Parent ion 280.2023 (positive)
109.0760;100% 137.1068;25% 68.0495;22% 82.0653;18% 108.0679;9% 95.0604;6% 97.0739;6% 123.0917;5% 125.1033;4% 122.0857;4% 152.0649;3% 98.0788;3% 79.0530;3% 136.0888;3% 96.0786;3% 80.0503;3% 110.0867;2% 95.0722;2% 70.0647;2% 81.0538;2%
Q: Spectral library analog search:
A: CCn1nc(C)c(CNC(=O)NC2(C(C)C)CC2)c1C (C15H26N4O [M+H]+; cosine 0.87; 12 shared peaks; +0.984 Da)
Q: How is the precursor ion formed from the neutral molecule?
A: [M+H]+
Q: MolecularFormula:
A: C15H25N3O2
Q: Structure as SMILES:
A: c1(CNC(=O)C(C)(O)C2CCC2)c(C)nn(CC)c1C
Q: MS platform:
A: Bruker timsTOF Pro 2
Q: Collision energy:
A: 60 eV
Q: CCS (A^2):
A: 168.4
